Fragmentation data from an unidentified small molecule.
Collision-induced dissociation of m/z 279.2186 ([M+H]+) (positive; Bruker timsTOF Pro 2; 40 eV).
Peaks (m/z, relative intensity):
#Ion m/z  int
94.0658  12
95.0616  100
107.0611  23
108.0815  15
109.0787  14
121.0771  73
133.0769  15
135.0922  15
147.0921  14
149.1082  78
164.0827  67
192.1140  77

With [M+H]+ as the ion type, we get M = 279.2186 - 1.0073 = 278.2113.
10 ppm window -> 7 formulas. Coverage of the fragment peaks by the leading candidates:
C12H27FN4O2 -1.7 ppm, 20%
C15H26N4O +2.4 ppm, 97%
C13H31N2O2P -3.6 ppm, 3%
C8H23FN10 +7.9 ppm, 18%
Highest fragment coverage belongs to C15H26N4O, which deviates by +2.4 ppm and has RDBE 5.
Peak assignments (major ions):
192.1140 C10H14N3O+, loss of C5H13N
164.0827 C8H10N3O+, loss of C7H17N
149.1082 C9H13N2+, loss of C6H14N2O
121.0771 C7H9N2+, loss of C8H18N2O
95.0616 C5H7N2+, loss of C10H20N2O
Substructures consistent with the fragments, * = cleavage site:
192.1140 *C(=O)N1CCC(c2ccnn2C)CC1
149.1082 *CCC(CC*)c1ccnn1C
95.0616 *C(*)c1ccnn1C
Answer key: N-ethyl-4-(1-methyl-1H-pyrazol-5-yl)-N-(propan-2-yl)piperidine-1-carboxamide (C15H26N4O); SMILES CCN(C(=O)N1CCC(c2ccnn2C)CC1)C(C)C
